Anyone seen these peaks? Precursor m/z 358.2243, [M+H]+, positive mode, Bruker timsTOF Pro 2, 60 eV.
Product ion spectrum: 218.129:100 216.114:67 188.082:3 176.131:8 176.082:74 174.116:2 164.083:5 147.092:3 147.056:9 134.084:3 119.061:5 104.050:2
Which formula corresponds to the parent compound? C19H27N5O2. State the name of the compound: N-{[2-methyl-6-(pyrrolidin-1-yl)pyridin-4-yl]methyl}-8-oxo-2,7-diazaspiro[4.4]nonane-2-carboxamide. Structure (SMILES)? Cc1cc(CNC(=O)N2CCC3(CNC(=O)C3)C2)cc(N2CCCC2)n1.
